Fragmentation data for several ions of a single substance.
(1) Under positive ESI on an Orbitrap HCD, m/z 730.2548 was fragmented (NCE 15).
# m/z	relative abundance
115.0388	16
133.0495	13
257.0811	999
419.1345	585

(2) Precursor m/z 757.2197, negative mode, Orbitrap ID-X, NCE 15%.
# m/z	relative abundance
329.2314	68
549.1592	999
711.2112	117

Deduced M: 712.2210 from 730.2548 as [M+NH4]+, 712.2215 from 757.2197 as [M+HCOO]-.
formula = C32H40O18
fragments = from the [M+HCOO]- precursor, 711.2112 C32H39O18-; 549.1592 C26H29O13-
class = Phenylpropanoids and polyketides > Flavonoids > Flavonoid glycosides
name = Glucoquiritin apioside
smiles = O=C1CC(c2ccc(OC3OC(CO)C(O)C(O)C3OC3OCC(O)(CO)C3O)cc2)Oc2cc(OC3OC(CO)C(O)C(O)C3O)ccc21
